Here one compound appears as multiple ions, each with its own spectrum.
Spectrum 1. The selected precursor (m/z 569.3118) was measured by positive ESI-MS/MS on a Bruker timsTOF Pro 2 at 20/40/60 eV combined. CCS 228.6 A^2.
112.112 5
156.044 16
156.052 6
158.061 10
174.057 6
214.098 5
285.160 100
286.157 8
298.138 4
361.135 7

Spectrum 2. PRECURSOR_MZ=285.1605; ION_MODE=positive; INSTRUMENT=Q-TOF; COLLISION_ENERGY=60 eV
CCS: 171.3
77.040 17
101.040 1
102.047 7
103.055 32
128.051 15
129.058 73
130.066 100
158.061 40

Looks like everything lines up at 284.1523 from 569.3118 as [2M+H]+; 284.1532 from 285.1605 as [M+H]+ neutral.
- Elemental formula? C17H20N2O2
- Exercise: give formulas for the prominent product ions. from the [2M+H]+ precursor, 285.160 C17H21N2O2+, 158.061 C10H8NO+, 156.044 C10H6NO+, 112.112 C7H14N+
- Assigned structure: c12cccnc1cccc2C(=O)N1CCC(CO)CC1C
- Structure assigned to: [(2S,4S)-2-methyl-1-(quinoline-5-carbonyl)piperidin-4-yl]methanol
